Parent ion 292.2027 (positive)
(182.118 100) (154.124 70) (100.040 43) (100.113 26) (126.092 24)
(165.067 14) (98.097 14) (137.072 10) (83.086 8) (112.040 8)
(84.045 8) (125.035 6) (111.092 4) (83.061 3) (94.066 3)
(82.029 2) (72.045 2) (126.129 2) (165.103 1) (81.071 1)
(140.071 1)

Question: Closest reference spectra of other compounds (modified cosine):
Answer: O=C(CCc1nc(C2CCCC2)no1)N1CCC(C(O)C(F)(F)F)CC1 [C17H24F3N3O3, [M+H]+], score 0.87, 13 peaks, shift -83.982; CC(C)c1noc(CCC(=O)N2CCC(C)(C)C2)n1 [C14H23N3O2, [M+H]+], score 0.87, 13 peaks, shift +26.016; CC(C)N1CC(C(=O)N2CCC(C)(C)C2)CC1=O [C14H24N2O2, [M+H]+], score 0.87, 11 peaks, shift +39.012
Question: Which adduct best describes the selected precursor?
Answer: [M+H]+
Question: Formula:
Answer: C16H25N3O2
Question: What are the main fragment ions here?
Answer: 154.124 C9H16NO+, 126.092 C7H12NO+, 100.113 C6H14N+
Question: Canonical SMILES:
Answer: O=C(CCc1nc(C2CCCC2)no1)N1CCCCCC1
Question: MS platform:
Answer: Bruker timsTOF Pro 2
Question: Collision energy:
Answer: 40 eV
Question: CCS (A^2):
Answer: 174.2
